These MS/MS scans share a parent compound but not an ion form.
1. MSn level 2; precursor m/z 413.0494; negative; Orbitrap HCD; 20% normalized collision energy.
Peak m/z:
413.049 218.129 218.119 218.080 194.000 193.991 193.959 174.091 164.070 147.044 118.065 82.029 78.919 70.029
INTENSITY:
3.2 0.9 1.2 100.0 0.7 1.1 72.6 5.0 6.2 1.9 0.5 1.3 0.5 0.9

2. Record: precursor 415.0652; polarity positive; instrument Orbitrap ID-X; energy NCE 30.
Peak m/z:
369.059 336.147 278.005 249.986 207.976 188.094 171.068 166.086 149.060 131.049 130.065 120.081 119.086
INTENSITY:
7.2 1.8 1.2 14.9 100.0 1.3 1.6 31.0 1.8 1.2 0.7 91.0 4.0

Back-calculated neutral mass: 414.0567 from 413.0494 as [M-H]-, 414.0579 from 415.0652 as [M+H]+.
1. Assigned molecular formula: C20H19BrN2O3
2. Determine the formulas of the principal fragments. from the [M+H]+ precursor, 369.059 C19H18BrN2O+; 249.986 C11H9BrNO+; 207.976 C9H7BrN+; 166.086 C9H12NO2+; 120.081 C8H10N+
3. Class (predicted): Organic acids and derivatives > Carboxylic acids and derivatives > Amino acids, peptides, and analogues
4. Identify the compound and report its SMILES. O=C(CCn1ccc2c(Br)cccc21)NC(Cc1ccccc1)C(=O)O
